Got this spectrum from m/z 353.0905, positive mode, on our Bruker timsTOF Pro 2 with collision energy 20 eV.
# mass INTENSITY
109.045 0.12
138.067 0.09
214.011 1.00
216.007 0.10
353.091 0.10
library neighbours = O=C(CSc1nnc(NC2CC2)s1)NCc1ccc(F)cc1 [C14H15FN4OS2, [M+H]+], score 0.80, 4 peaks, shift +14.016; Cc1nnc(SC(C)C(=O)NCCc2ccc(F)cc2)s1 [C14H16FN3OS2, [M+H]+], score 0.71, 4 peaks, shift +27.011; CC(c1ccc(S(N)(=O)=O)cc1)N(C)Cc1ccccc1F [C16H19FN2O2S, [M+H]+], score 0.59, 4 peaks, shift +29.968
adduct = [M+H]+
formula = C15H17FN4OS2
fragments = 109.045 C7H6F+
smiles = C=CCNc1nnc(SCC(=O)N(C)Cc2ccc(F)cc2)s1
name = N-[(4-fluorophenyl)methyl]-N-methyl-2-({5-[(prop-2-en-1-yl)amino]-1,3,4-thiadiazol-2-yl}sulfanyl)acetamide
